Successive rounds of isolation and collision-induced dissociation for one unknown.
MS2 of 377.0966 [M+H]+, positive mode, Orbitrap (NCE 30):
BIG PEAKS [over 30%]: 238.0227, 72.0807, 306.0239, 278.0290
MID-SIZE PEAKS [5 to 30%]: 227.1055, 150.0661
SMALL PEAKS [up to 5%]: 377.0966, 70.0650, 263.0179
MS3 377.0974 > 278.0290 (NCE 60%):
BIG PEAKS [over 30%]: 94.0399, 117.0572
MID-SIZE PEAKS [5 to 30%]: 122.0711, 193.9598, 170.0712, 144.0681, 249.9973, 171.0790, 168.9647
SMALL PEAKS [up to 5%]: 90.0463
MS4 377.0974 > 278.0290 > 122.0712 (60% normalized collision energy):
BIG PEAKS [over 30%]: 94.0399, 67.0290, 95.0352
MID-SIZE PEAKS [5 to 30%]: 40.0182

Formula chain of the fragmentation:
C17H22BrN4O+ -(C5H9NO)-> C12H13BrN3+ -(C6H5Br)-> C6H8N3+
Question: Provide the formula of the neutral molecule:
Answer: C17H21BrN4O
Question: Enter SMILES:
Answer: Brc1ccc(C(C(=O)Nc2cnn(CC)c2)N2CCCC2)cc1
